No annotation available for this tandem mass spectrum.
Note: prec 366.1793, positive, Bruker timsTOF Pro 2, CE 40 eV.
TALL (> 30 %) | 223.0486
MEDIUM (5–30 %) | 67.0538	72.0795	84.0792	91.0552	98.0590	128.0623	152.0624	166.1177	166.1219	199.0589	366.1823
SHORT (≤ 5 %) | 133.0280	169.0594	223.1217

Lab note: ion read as [M+Na]+, so M = 366.1793 - 22.9892 = 343.1901 Da.
For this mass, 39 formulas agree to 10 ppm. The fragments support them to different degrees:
C12H25N9OS -0.6 ppm, 96%
C19H25N3O3 +1.4 ppm, 100%
C16H26FN3O4 -1.9 ppm, 99%
C17H30NO4P -3.4 ppm, 92%
Coverage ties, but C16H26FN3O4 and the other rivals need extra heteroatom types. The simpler C19H25N3O3 is right (+1.4 ppm; RDBE 9).
So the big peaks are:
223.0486 C11H8N2NaO2+, loss of C8H17NO
166.1219 C10H16NO+, loss of C9H9N2NaO2
98.0590 C5H8NO+, loss of C14H17N2NaO2
84.0792 C5H10N+, loss of C14H15N2NaO3
72.0795 C4H10N+, loss of C15H15N2NaO3
67.0538 C5H7+, loss of C14H18N3NaO3
Substructures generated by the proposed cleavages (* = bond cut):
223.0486 *C(=O)NCc1cc(=O)[nH]c2ccccc12
Note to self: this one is CN(CC1CCCCC1O)C(=O)NCc1cc(=O)[nH]c2ccccc12, C19H25N3O3.
